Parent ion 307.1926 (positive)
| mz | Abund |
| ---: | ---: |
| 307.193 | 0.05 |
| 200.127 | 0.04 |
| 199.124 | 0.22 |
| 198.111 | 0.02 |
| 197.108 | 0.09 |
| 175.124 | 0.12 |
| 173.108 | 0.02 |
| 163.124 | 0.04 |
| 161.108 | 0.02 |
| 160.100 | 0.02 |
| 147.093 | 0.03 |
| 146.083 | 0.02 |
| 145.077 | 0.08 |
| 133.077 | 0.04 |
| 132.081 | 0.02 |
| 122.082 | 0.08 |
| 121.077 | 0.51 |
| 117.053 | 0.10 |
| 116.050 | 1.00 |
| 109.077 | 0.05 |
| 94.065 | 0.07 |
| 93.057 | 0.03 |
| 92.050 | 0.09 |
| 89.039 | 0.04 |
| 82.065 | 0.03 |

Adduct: [M+H]+
Neutral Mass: 306.1844
Formula: C19H22N4
Fragments: 199.124 C13H15N2+; 197.108 C13H13N2+; 175.124 C11H15N2+; 121.077 C7H9N2+; 116.050 C8H6N+
Smiles: Cc1cccc(NCC2CCN(Cc3cccc(C#N)c3)C2)n1
Name: 3-[(3-{[(6-methylpyridin-2-yl)amino]methyl}pyrrolidin-1-yl)methyl]benzonitrile
Instrument: Bruker timsTOF Pro 2
Collision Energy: 40 eV
Ccs: 170.8
